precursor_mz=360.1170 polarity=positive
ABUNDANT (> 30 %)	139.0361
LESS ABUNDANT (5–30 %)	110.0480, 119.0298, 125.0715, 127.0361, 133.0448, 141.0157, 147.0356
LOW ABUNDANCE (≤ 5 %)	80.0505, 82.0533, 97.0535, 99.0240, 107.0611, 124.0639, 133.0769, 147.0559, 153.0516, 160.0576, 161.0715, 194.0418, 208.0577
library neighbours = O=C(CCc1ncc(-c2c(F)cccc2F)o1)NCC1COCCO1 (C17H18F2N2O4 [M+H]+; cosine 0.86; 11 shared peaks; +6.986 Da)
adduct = [M+H]+
candidate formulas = C11H26N3O4PS2 (-1.4 ppm), C14H27Cl2NO3S (+2.4 ppm), C26H14FN (-3.6 ppm), C18H15F2N3O3 (+4.4 ppm), C15H22ClN3O3S (+7.5 ppm); 93 CHNOPSFCl formulas within 10 ppm
formula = C18H15F2N3O3
precursor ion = C18H16F2N3O3+
smiles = Cn1cc(NC(=O)CCc2ncc(-c3c(F)cccc3F)o2)ccc1=O
instrument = Bruker timsTOF Pro 2
collision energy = 60 eV
